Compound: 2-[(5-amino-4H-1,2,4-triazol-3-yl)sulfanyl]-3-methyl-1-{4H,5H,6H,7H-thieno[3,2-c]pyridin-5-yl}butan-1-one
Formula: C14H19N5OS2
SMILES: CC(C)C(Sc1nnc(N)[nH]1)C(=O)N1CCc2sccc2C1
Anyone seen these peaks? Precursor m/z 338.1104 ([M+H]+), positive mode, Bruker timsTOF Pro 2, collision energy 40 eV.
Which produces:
# ABUNDANT [30-100%]
117.024 [C2H5N4S+],171.071 [C6H11N4S+]
# LESS ABUNDANT [5-30%]
111.027 [C6H7S+],116.016,123.027 [C7H7S+],140.054 [C7H10NS+],148.022 [C8H6NS+],166.033 [C8H8NOS+]
# LOW ABUNDANCE [0-5%]
115.008 [C2H3N4S+],129.024 [C3H5N4S+],199.066 [C7H11N4OS+]
CCS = 181.9
